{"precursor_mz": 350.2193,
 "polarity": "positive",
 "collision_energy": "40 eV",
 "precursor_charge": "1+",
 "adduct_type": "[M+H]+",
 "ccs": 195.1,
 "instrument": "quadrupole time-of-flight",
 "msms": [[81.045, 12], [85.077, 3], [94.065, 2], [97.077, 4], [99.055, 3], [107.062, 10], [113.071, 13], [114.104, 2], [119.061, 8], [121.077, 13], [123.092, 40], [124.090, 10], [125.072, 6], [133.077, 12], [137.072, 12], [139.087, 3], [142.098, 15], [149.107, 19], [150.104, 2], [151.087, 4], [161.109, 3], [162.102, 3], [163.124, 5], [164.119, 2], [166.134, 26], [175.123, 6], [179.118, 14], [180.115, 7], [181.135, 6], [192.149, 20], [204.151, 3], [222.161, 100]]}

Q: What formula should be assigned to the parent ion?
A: C17H28N5O3+
Q: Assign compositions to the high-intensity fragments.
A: 222.161 C12H20N3O+; 192.149 C11H18N3+; 179.118 C10H15N2O+; 166.134 C9H16N3+; 149.107 C9H13N2+; 142.098 C6H12N3O+; 123.092 C7H11N2+; 113.071 C5H9N2O+
Q: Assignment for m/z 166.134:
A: C9H16N3+
Q: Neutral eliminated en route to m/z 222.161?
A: C5H8N2O2
Q: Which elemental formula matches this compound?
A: C17H27N5O3
Q: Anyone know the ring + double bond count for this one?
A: 7
Q: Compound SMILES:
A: CC(C)n1cc(C2CN(CC(=O)N3CCNC(=O)C3)CC2CO)cn1
